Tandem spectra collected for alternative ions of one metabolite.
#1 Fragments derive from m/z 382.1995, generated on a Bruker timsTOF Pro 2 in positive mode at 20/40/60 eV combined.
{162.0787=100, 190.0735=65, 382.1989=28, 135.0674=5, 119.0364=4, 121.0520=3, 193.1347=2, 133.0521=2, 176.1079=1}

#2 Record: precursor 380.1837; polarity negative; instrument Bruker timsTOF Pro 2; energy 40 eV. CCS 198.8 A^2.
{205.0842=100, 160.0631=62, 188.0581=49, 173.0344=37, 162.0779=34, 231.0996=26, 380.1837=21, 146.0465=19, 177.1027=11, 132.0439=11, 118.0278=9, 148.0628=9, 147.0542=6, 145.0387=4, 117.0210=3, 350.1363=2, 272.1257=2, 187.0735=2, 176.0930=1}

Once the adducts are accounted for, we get 381.1922 from 382.1995 as [M+H]+, 381.1910 from 380.1837 as [M-H]-.
Formula	C19H23N7O2
Fragments	from the [M-H]- precursor, 231.0996 C10H11N6O-, 205.0842 C8H9N6O-, 188.0581 C8H6N5O-, 162.0779 C7H8N5-, 160.0631 C7H6N5-
Smiles	COc1ccccc1N1CCC(NC(=O)CN(C)c2ncnc3nc[nH]c23)C1
